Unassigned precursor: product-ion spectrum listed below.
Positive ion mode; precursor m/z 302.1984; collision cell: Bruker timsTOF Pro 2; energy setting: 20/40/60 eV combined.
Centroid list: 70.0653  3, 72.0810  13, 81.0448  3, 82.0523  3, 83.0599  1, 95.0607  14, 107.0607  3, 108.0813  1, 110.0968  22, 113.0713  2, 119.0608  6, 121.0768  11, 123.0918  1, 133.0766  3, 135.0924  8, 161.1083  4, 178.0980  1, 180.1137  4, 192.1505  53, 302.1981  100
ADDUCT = [M+H]+
FORMULA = C16H23N5O
SMILES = CC(c1nc(C2CC2)no1)N(C)CC1CCc2nccn2C1
